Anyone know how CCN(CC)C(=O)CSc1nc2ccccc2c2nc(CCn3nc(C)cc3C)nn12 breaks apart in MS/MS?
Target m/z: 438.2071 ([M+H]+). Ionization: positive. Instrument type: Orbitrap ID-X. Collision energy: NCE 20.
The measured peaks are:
Peak m/z	intensity	Annotation
269.0490	0.69	C13H9N4OS+
342.1380	0.39	C17H20N5OS+
365.1172	0.06	C18H17N6OS+
438.2068	1.00	C22H28N7OS+
